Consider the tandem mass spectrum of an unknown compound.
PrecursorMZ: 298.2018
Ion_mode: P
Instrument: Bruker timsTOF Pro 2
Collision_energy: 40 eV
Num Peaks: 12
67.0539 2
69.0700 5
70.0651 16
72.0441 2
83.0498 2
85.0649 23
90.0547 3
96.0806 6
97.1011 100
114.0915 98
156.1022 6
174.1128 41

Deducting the [M+H]+ adduct from the precursor gives 298.2018 - 1.0073 = 297.1945 Da.
Only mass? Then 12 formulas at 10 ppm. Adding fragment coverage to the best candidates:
C9H27N7O2S -0.6 ppm, 95%
C16H27NO4 +1.7 ppm, 100%
C10H28N5O3P +5.2 ppm, 95%
C9H24FN7O3 +6.9 ppm, 95%
Note: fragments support C16H27NO4 best. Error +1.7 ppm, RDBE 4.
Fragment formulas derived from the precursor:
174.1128 C8H16NO3+, loss of C8H12O
156.1022 C8H14NO2+, loss of C8H14O2
114.0915 C6H12NO+, loss of C10H16O3
97.1011 C7H13+, loss of C9H15NO4
96.0806 C6H10N+, loss of C10H18O4
85.0649 C5H9O+, loss of C11H19NO3
70.0651 C4H8N+, loss of C12H20O4
Each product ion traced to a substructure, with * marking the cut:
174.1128 *N(CCC(=O)O)CC1CCCO1
114.0915 *CN(*)CC1CCCO1
97.1011 *C1CCCC(C)C1
85.0649 *CC1CCCO1
The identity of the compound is C1CCOC1CN(CCC(=O)O)C(=O)C1CCCC(C)C1, formula C16H27NO4.
